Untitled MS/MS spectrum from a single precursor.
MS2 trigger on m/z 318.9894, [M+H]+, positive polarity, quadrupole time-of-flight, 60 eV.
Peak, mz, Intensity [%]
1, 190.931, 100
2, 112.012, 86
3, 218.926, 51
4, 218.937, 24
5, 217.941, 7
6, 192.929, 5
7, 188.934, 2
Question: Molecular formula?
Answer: C11H9BrF2N2O2
Question: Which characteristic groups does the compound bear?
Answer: amide; lactam; benzene ring; aryl fluoride; aryl bromide
Question: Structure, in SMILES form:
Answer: O=C(NC1CCNC1=O)c1cc(F)cc(Br)c1F
